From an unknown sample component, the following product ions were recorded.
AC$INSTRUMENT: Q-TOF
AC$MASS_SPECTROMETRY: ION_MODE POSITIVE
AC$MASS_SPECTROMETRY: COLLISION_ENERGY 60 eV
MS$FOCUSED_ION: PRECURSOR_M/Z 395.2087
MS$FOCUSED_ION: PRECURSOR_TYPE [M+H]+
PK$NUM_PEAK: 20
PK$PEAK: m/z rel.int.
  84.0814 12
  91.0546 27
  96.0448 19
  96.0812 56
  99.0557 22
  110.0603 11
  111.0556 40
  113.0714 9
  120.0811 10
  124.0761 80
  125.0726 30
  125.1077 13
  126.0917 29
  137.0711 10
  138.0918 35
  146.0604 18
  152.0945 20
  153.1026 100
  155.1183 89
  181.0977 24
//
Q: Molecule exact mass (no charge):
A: 394.2005
Q: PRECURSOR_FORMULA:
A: C22H27N4O3+
Q: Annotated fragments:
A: 155.1183 C8H15N2O+, 153.1026 C8H13N2O+, 138.0918 C8H12NO+, 126.0917 C7H12NO+, 125.0726 C6H9N2O+, 124.0761 C7H10NO+, 111.0556 C5H7N2O+, 96.0812 C6H10N+
Q: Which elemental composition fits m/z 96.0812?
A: C6H10N+
Q: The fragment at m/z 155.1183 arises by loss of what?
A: C14H12N2O2
Q: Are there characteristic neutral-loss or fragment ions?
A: 91.0546 = benzyl/tropylium
Q: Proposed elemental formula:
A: C22H26N4O3
Q: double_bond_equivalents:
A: 12
Q: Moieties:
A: lactam; urea; benzene ring; pyridine; piperidine
Q: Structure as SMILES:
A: CN1CC2C(CCCN2C(=O)NCc2ccc(Cn3ccccc3=O)cc2)C1=O
